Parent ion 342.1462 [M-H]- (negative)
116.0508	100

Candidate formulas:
C9H23FN7O4P (+0.5 ppm), C18H21N3O4 (+0.8 ppm), C12H27Cl2N5O2 (-2.1 ppm), C13H22ClN7O2 (+3.3 ppm), C11H26FN5O2S2 (+6.6 ppm); 52 CHNOPSFCl formulas within 10 ppm
Give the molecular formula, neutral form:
C18H21N3O4
SMILES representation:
CCCC1CN(C(=O)c2cc(C(=O)O)n(-c3ccccc3)n2)CCO1
Instrument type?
Bruker timsTOF Pro 2
CE:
40 eV
CCS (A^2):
201.2
